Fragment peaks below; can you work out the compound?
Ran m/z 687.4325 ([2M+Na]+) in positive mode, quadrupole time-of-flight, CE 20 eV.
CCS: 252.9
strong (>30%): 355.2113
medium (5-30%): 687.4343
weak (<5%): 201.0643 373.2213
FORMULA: C18H28N4O2
SMILES: Cc1ccc(CNC(=O)N2CCCC23CCN(C)CC3)c(=O)n1C
